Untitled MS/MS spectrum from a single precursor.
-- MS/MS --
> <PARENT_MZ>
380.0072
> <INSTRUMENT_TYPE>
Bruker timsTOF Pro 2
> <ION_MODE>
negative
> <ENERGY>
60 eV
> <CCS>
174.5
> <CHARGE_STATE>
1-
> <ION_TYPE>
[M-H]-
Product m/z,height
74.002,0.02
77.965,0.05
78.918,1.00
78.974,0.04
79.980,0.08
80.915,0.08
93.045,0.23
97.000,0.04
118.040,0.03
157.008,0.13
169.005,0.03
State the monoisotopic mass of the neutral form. 381.0147. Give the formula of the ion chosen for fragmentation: C15H15BrN3O2S-. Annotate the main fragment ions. 157.008 C5H5N2O2S-, 93.045 C5H5N2-, 78.918 Br-. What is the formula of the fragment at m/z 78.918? Br-. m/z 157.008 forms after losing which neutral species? C10H10BrN. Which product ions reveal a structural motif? 78.918 = bromide. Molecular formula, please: C15H16BrN3O2S. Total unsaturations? 9. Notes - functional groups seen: aniline nitrogen, sulfonamide, benzene ring, pyridine, aryl bromide. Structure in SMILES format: NS(=O)(=O)c1cccnc1NCC1(c2ccccc2Br)CC1.
